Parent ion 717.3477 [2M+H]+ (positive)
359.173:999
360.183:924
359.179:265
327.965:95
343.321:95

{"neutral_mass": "358.1693", "formula": "C20H23FN2O3", "instrument": "Bruker timsTOF Pro 2", "collision_energy": "20 eV", "ccs": "270.2"}
